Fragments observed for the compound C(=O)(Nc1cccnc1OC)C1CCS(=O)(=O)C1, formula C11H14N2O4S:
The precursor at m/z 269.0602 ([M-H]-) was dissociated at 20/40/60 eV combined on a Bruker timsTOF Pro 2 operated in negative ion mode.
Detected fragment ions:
strong (>30%): 90.986 [C2H3O2S-] 203.082 [C11H11N2O2-] 269.060 [C11H13N2O4S-]
medium (5-30%): 63.962 [O2S-] 135.020 [C6H3N2O2-] 173.072 [C10H9N2O-] 205.098 [C11H13N2O2-]
weak (<5%): 108.033 [C5H4N2O-] 221.039 [C10H9N2O2S-]
Ion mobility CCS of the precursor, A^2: 170.8
